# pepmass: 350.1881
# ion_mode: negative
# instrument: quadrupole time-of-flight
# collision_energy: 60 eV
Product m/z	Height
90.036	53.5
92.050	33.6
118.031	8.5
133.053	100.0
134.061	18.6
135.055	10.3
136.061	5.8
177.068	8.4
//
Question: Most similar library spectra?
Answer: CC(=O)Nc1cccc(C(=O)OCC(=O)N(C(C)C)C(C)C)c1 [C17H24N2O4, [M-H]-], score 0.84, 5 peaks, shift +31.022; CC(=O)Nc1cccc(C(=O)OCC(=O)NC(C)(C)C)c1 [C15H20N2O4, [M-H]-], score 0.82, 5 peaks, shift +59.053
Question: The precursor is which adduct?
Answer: [M-H]-
Question: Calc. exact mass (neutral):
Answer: 351.1947
Question: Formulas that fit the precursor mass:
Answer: C21H25N3O2 (+2.0 ppm), C11H26FN9OS (-3.2 ppm), C13H30ClN7S (-5.2 ppm); 32 CHNOPSFCl formulas within 10 ppm
Question: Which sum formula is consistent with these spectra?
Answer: C21H25N3O2
Question: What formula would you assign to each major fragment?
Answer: 177.068 C9H9N2O2-; 135.055 C7H7N2O-; 134.061 C8H8NO-; 133.053 C8H7NO-; 118.031 C7H4NO-; 92.050 C6H6N-; 90.036 C6H4N-
Question: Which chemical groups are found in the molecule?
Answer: amide, tertiary amine, benzene ring, pyrrolidine
Question: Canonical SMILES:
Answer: CC(=O)Nc1cccc(C(=O)NCc2ccccc2CN2CCCC2)c1
